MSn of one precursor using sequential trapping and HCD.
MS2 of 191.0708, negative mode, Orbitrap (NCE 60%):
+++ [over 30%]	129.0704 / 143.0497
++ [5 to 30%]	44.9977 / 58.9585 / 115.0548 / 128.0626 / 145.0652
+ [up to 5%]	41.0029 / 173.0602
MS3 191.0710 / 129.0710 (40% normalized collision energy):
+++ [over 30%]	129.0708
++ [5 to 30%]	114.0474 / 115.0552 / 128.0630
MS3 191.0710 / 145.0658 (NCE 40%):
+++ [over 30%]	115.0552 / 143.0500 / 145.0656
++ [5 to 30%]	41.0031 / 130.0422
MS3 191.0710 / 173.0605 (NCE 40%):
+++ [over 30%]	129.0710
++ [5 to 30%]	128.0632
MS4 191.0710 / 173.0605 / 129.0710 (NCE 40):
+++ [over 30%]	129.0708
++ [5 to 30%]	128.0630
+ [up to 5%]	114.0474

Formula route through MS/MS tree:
C11H11O3-, minus CH2O3 gives C10H9-
C11H11O3-, minus CH2O2 gives C10H9O-
C11H11O3-, minus H2O gives C11H9O2-, minus CO2 gives C10H9-
1. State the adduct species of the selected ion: [M-H]-
2. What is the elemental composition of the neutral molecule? C11H12O3
3. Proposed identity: 2-hydroxy-1,2,3,4-tetrahydronaphthalene-2-carboxylic acid
4. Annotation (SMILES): O=C(O)C1(O)CCc2ccccc2C1
